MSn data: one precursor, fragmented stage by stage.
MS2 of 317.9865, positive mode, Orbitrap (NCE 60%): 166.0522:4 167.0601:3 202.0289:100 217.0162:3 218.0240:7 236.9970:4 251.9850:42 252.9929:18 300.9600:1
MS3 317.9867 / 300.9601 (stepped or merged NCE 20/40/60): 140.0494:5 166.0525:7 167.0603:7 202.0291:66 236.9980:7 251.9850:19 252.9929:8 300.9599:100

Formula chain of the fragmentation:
C11H10Cl2N3O2S+, minus H3N gives C11H7Cl2N2O2S+
1. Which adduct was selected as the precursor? [M+H]+
2. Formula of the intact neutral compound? C11H9Cl2N3O2S
3. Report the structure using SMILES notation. NS(=O)(=O)c1cccnc1Nc1cccc(Cl)c1Cl
